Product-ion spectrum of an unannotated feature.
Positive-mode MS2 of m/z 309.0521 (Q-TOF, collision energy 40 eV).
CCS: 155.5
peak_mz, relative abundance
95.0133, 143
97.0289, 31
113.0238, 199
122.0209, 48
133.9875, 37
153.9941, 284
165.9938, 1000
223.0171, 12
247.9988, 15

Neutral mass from [M+H]+: 309.0521 - 1.0073 = 308.0448 Da.
Formula: C11H11F3N2O3S, +1.9 ppm, RDBE 6 (one of 84 candidates at 10 ppm).
The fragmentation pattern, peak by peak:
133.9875 C4H2F2NS+, loss of C7H10FNO3
113.0238 C5H5O3+, loss of C6H7F3N2S
97.0289 C5H5O2+, loss of C6H7F3N2OS
Cleavage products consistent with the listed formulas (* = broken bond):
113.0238 *C(=O)C1(C(=O)O)CC1
97.0289 *C(=O)C1(C(*)=O)CC1
Formula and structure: C11H11F3N2O3S; CN(Cc1nc(C(F)(F)F)cs1)C(=O)C1(C(=O)O)CC1
